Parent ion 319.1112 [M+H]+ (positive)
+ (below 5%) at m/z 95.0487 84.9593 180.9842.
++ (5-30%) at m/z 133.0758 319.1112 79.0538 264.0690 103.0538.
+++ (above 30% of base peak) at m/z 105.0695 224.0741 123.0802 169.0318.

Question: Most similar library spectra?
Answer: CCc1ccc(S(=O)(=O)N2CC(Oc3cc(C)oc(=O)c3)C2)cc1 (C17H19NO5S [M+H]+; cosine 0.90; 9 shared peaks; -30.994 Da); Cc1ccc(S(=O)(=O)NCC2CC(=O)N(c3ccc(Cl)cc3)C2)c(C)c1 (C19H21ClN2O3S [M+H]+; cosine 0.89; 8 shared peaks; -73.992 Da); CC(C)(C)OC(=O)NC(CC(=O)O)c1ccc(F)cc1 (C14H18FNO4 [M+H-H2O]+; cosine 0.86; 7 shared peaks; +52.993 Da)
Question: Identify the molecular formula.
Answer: C16H18N2O3S
Question: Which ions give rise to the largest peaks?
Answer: 224.0741 C11H14NO2S+; 169.0318 C8H9O2S+; 133.0758 C8H9N2+; 105.0695 C8H9+; 103.0538 C8H7+
Question: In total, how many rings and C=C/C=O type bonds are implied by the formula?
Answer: 9
Question: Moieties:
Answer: sulfonamide, benzene ring, pyridine
Question: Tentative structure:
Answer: Cc1ccc(C)c(S(=O)(=O)N2CC(Oc3ccncc3)C2)c1
Question: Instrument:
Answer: Orbitrap ID-X
Question: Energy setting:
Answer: stepped or merged NCE 20/30/60
